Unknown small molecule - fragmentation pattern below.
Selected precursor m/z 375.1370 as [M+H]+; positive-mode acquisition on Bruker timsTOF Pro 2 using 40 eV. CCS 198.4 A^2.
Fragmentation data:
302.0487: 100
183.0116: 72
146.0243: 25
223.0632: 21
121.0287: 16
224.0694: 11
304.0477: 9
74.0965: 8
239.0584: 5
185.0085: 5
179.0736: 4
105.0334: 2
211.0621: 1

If [M+H]+ is correct, the neutral compound is 375.1370 - 1.0073 = 374.1297 Da.
formula_candidates=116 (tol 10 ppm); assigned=C19H22N2O4S; error=-0.8 ppm; rdbe=10
Peak-by-peak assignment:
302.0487 C15H12NO4S+, loss of C4H11N
224.0694 C14H10NO2+, loss of C5H13NO2S
223.0632 C14H9NO2+, loss of C5H14NO2S
183.0116 C8H7O3S+, loss of C11H16N2O
146.0243 C8H4NO2+, loss of C11H19NO2S
74.0965 C4H12N+, loss of C15H11NO4S
Substructures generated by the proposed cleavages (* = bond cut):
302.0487 *C(=O)c1ccccc1NC(=O)c1ccc(S(C)(=O)=O)cc1
224.0694 *C(=O)c1ccccc1NC(=O)c1ccc(*)cc1
223.0632 *C(=O)c1ccccc1NC(=O)c1ccc(*)cc1
183.0116 *C(=O)c1ccc(S(C)(=O)=O)cc1
Structure: CC(C)CNC(=O)c1ccccc1NC(=O)c1ccc(S(C)(=O)=O)cc1 (C19H22N2O4S).
